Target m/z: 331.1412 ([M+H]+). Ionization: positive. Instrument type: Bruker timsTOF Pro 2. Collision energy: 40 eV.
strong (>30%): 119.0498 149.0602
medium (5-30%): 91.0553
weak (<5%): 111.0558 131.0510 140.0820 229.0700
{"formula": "C16H18N4O4", "smiles": "CC(NC(=O)NCc1nc(C2CC2)no1)c1ccc2c(c1)OCO2"}
